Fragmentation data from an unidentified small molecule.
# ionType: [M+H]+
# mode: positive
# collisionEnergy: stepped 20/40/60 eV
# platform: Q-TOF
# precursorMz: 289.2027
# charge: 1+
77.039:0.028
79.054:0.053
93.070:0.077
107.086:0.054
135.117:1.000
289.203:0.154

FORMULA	C16H24N4O
SMILES	CN(Cc1ncnn1C)C(=O)C12CC3CC(CC(C3)C1)C2
